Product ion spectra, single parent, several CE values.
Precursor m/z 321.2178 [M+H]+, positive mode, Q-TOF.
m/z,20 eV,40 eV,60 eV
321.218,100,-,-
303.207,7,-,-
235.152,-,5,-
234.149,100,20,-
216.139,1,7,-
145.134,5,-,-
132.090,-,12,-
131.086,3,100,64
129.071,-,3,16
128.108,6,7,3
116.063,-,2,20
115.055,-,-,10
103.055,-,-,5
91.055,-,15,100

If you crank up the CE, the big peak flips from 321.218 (C18H29N2O3+) to 91.055 (C7H7+).
What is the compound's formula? C18H28N2O3. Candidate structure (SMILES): C(NC(=O)C(CCCO)c1ccccc1)C(C)N1CCOCC1.
